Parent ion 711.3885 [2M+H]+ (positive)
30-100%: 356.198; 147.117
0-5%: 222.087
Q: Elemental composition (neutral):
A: C20H25N3O3
Q: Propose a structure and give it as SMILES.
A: C(C)(C)(C)c1ccc(Cn2nc3c(cc2=O)CN(C(=O)OC)CC3)cc1
Q: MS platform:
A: Bruker timsTOF Pro 2
Q: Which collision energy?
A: 40 eV
Q: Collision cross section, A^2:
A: 264.9
